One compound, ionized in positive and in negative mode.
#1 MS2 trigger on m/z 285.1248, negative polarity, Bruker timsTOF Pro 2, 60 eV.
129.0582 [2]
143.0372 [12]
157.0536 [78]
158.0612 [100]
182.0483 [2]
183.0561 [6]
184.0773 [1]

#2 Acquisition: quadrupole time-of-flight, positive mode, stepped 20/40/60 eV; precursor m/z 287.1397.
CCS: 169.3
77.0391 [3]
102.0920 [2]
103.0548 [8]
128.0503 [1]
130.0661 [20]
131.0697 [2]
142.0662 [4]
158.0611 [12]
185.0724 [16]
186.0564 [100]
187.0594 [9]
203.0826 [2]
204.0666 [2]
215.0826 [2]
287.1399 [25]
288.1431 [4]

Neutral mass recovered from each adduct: 286.1321 from 285.1248 as [M-H]-, 286.1324 from 287.1397 as [M+H]+.
1. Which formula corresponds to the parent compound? C16H18N2O3
2. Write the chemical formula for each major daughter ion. from the [M-H]- precursor, 183.0561 C11H7N2O-; 158.0612 C10H8NO-; 157.0536 C10H7NO-; 143.0372 C9H5NO-
3. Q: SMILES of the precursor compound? Cc1cccc2c(O)c(C(=O)NC3CCOCC3)cnc12
4. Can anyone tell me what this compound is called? 4-hydroxy-8-methyl-N-(oxan-4-yl)quinoline-3-carboxamide
